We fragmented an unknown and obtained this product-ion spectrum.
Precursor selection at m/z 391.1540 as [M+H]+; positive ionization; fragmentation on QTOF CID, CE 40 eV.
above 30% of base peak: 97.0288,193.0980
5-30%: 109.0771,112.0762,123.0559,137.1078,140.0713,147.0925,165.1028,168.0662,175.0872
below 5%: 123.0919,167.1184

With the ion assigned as [M+H]+, the free molecule has mass 391.1540 - 1.0073 = 390.1467.
Elemental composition C19H23ClN4O3 (+2.2 ppm, RDBE 10), picked from 133 formulas within 10 ppm.
Fragments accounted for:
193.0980 C10H13N2O2+, loss of C9H11ClN2O
168.0662 C8H10NO3+, loss of C11H14ClN3
165.1028 C9H13N2O+, loss of C10H11ClN2O2
147.0925 C9H11N2+, loss of C10H13ClN2O3
140.0713 C7H10NO2+, loss of C12H14ClN3O
123.0559 C6H7N2O+, loss of C13H17ClN2O2
112.0762 C6H10NO+, loss of C13H14ClN3O2
109.0771 C6H9N2+, loss of C13H15ClN2O3
97.0288 C5H5O2+, loss of C14H19ClN4O
Pieces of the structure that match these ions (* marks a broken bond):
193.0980 *C(=O)C1CCOC1c1cnn(C)c1C
168.0662 *C(=O)CN(C)C(=O)C1CCOC1*
165.1028 *C1CCOC1c1cnn(C)c1C
140.0713 *CN(C)C(=O)C1CCOC1*
The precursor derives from N-(3-chlorophenyl)-2-{1-[(2S,3S)-2-(1,5-dimethyl-1H-pyrazol-4-yl)oxolan-3-yl]-N-methylformamido}acetamide (C19H23ClN4O3), SMILES c1c(Cl)cccc1NC(=O)CN(C)C(=O)C1CCOC1c1cnn(C)c1C.
